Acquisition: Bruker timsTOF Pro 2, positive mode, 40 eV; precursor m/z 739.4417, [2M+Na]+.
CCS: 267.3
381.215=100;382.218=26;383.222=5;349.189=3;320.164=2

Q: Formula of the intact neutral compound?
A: C21H30N2O3
Q: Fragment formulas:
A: 381.215 C21H30N2NaO3+, 349.189 C20H26N2NaO2+
Q: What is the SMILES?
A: c1(C(=O)N(CC)CC(=O)N2CCCCCC2)cccc2c1OCC2(C)C
